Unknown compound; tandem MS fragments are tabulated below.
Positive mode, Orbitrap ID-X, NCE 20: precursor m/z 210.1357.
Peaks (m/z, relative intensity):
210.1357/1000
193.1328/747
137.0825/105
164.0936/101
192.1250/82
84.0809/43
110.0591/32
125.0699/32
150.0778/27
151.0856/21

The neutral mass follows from [M+H]+ as 210.1357 - 1.0073 = 209.1284 Da.
3 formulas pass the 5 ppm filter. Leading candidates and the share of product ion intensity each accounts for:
C6H16FN5O2 -1.8 ppm, 4%
C9H15N5O +3.7 ppm, 100%
C7H20N3O2P -4.3 ppm, 4%
Formula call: C9H15N5O | +3.7 ppm | RDBE 5
Candidate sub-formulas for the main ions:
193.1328 C9H15N5+, loss of HO
192.1250 C9H14N5+, loss of water (H2O)
164.0936 C7H10N5+, loss of C2H6O
137.0825 C6H9N4+, loss of C3H7NO
84.0809 C5H10N+, loss of C4H6N4O; tetrahydropyridinium (piperidine type)
Taken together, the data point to minoxidil (C9H15N5O; N=c1nc(N2CCCCC2)cc(N)n1O).
